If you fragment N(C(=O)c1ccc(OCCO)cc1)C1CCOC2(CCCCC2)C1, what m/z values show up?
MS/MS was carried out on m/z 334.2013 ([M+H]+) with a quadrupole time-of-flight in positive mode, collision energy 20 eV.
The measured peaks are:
major (above 30% of base peak)	165.055 182.082 334.202
moderate (5-30%)	153.128 238.108 135.117
minor (below 5%)	121.029 109.102 93.071
